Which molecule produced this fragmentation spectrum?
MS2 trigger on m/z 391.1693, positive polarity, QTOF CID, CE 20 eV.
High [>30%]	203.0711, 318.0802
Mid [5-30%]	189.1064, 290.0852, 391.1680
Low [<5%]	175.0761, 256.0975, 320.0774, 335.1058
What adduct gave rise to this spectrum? [M+H]+. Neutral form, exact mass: 390.1613. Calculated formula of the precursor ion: C20H27N2O4S+. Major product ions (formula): 318.0802 C16H16NO4S+, 290.0852 C15H16NO3S+, 203.0711 C12H11O3+, 189.1064 C8H17N2OS+, 175.0761 C11H11O2+. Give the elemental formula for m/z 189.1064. C8H17N2OS+. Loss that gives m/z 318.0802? C4H11N. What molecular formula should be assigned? C20H26N2O4S. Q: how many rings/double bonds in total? 9. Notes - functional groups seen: amide; thioether; benzene ring. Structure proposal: CC(C)(C)NC(=O)C1CSCN1C(=O)C1CC1c1ccc2c(c1)OCCO2.
